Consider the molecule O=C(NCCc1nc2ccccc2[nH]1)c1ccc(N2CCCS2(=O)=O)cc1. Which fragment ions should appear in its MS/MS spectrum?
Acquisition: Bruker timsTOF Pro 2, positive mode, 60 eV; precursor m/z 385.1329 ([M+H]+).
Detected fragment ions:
Large [30-100%]: 132.0451 [C8H6NO+] 145.0767 [C9H9N2+] 224.0385 [C10H10NO3S+]. Medium [5-30%]: 77.0395 [C6H5+] 92.0504 [C6H6N+] 104.0503 [C7H6N+] 117.0580 [C8H7N+]. Small [0-5%]: 78.0348 131.0735 [C9H9N+] 158.0609 [C10H8NO+] 160.0766 [C10H10NO+] 176.0713.
